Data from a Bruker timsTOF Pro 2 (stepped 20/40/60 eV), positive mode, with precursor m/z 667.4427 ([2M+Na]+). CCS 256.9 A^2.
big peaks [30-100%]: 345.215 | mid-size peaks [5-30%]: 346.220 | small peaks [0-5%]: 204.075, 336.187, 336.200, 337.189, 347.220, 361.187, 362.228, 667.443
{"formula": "C18H30N2O3"}
